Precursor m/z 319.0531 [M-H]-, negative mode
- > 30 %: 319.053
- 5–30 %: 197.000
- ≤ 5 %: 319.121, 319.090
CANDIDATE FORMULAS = C17H14ClFO3 (-3.7 ppm), C15H13ClF4O (+4.0 ppm), C10H13F5N2O2S (-4.4 ppm), C9H16Cl2F2N4O2 (-4.6 ppm); 47 CHNOPSFCl formulas within 5 ppm
FORMULA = C17H14ClFO3
FRAGMENTS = 197.000 C9H6ClO3-
SMILES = O=C(C=Cc1ccc(Cl)c(O)c1)OCCc1ccc(F)cc1
NAME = (E)-4-FLUOROPHENETHYL 3-(4-CHLORO-3-HYDROXYPHENYL)ACRYLATE
INSTRUMENT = Orbitrap ID-X
COLLISION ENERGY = NCE 20
